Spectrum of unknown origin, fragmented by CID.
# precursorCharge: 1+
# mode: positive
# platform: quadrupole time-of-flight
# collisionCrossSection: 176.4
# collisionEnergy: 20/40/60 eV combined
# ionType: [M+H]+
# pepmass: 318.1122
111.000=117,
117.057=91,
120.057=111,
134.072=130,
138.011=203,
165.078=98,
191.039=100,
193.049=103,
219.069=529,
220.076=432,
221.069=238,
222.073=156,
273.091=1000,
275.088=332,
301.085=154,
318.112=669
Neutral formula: C15H16ClN5O
Any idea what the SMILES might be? NC(=O)c1cncc(N2CCN(c3ccc(Cl)cc3)CC2)n1
